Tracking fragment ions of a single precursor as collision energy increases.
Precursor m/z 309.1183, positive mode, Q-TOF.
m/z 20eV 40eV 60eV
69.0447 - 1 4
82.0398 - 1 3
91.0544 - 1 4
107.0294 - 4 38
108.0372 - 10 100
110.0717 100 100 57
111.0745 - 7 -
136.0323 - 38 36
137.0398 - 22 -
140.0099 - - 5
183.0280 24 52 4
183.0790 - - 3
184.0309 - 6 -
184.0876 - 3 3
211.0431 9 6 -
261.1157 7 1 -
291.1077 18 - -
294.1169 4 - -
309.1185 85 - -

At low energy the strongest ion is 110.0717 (C5H8N3+), but at high energy 108.0372 (C7H5F+) outgrows it.
{"adduct": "[M+H]+", "fragments": "291.1077 C14H16FN4S+, 183.0280 C9H8FOS+, 137.0398 C8H6FO+, 110.0717 C5H8N3+, 108.0372 C7H5F+, 107.0294 C7H4F+", "formula": "C14H17FN4OS", "smiles": "c1(F)ccc(C(=O)NCCc2nncn2C)cc1CSC"}
